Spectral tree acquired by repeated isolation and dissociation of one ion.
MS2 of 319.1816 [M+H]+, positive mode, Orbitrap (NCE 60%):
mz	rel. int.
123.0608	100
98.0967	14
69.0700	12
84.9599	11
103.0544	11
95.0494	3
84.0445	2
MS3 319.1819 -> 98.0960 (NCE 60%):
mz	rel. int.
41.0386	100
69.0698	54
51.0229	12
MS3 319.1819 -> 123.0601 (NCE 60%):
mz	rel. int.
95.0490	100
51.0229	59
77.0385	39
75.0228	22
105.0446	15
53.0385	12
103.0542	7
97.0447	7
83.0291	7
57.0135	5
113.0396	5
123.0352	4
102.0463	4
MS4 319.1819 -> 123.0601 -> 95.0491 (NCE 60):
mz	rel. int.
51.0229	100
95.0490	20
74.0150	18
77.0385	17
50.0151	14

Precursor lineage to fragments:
C18H24FN2O2+ -(C12H12FNO2)-> C6H12N+
C18H24FN2O2+ -(C10H16N2O2)-> C8H8F+
Assigned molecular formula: C18H23FN2O2
What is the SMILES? Cc1cccc(F)c1CNC(=O)C1CC(=O)N(C2CCCC2)C1
